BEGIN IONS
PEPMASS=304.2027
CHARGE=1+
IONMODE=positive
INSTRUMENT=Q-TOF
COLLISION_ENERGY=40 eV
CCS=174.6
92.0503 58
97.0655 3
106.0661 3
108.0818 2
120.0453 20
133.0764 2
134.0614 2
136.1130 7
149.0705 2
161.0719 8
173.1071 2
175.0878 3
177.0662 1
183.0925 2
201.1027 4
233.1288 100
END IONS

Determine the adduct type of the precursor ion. [M+H]+
Neutral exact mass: 303.1947
Precursor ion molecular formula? C17H26N3O2+
Formula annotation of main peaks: 233.1288 C13H17N2O2+; 161.0719 C9H9N2O+; 136.1130 C9H14N+; 120.0453 C7H6NO+; 92.0503 C6H6N+
What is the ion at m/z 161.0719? C9H9N2O+
Neutral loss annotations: C4H9N (pyrrolidine) to 233.1288
Formula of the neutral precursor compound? C17H25N3O2
Sum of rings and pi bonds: 7
Can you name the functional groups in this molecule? amide, methoxy, tertiary amine, pyridine, pyrrolidine
What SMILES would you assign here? COC1CC(CN2CCCC2)N(C(=O)c2cccc(C)n2)C1
